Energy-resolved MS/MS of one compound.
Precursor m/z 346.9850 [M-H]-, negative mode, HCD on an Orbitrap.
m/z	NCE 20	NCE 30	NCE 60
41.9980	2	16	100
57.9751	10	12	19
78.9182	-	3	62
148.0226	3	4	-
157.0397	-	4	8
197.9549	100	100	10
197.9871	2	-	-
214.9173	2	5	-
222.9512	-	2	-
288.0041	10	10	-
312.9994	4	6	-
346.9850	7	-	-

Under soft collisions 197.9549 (C7H5BrNO-) leads; under hard collisions 41.9980 (CNO-) leads.
1. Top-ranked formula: C15H13BrN2OS
2. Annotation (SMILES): c1cc(C(=O)NC(=S)NCc2ccccc2)ccc1Br
3. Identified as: N-benzyl-N'-(4-bromobenzoyl)thiourea
